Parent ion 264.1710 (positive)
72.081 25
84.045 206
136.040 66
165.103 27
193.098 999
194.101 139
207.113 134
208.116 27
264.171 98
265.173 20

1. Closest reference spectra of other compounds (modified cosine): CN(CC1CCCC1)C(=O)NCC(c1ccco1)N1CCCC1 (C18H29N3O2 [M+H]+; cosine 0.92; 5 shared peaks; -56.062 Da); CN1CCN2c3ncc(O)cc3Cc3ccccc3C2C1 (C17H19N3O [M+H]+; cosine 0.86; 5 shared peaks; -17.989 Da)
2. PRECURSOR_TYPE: [M+H]+
3. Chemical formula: C14H21N3O2
4. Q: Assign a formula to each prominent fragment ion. 207.113 C11H15N2O2+; 193.098 C10H13N2O2+; 136.040 C7H6NO2+; 84.045 C4H6NO+
5. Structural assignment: N1(C(CNC(=O)N2CCC2)c2ccco2)CCCC1
6. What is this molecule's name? N-[2-(furan-2-yl)-2-(pyrrolidin-1-yl)ethyl]azetidine-1-carboxamide
7. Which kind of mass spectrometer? Bruker timsTOF Pro 2
8. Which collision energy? 20 eV
9. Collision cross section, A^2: 159.8
